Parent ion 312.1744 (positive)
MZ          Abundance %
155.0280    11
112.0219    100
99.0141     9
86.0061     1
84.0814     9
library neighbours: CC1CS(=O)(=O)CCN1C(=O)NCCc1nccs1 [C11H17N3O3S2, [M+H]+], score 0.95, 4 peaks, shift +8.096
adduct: [M+H]+
candidate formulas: C15H25N3O2S (+1.2 ppm), C8H22FN9OS (+6.2 ppm), C15H22FN3O3 (+8.4 ppm), C12H29N3O2S2 (-9.6 ppm); 25 CHNOPSFCl formulas within 10 ppm
formula: C15H25N3O2S
precursor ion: C15H26N3O2S+
fragments: 155.0280 C6H7N2OS+, 112.0219 C5H6NS+, 99.0141 C4H5NS+
diagnostic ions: 84.0814 = tetrahydropyridinium (piperidine type)
name: 4-(2-methylpropoxy)-N-[2-(1,3-thiazol-2-yl)ethyl]piperidine-1-carboxamide
smiles: CC(C)COC1CCN(C(=O)NCCc2nccs2)CC1
instrument: Bruker timsTOF Pro 2
collision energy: 60 eV
ccs: 181.3
